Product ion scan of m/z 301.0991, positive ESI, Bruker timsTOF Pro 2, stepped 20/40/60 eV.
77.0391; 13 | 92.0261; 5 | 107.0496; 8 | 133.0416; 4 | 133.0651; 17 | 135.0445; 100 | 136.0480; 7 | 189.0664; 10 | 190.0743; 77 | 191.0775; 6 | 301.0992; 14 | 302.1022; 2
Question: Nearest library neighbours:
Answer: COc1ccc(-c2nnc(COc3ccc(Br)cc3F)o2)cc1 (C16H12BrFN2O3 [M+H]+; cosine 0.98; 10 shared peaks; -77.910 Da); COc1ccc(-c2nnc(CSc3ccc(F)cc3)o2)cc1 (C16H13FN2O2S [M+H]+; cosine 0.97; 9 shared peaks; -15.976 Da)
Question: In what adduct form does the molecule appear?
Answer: [M+H]+
Question: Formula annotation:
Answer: C16H13FN2O3
Question: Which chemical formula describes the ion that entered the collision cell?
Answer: C16H14FN2O3+
Question: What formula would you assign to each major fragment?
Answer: 189.0664 C10H9N2O2+, 107.0496 C7H7O+, 77.0391 C6H5+
Question: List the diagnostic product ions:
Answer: 77.0391 = phenyl
Question: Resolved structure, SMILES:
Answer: COc1ccc(-c2nnc(COc3ccccc3F)o2)cc1
